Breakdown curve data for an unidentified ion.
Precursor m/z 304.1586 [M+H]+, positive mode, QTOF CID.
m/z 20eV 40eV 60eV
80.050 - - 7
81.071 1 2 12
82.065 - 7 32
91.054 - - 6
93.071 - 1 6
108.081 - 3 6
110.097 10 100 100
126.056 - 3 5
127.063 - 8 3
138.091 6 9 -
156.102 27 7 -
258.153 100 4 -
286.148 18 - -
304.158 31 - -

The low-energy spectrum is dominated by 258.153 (C13H24NO2S+), the high-energy spectrum by 110.097 (C7H12N+).
- Key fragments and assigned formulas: 286.148 C14H24NO3S+, 258.153 C13H24NO2S+, 156.102 C8H14NO2+, 110.097 C7H12N+, 82.065 C5H8N+, 81.071 C6H9+
- Provide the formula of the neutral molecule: C14H25NO4S
- Connectivity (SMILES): CC(C)(C)CCS(=O)(=O)N1CCC2(C(=O)O)CCCC12
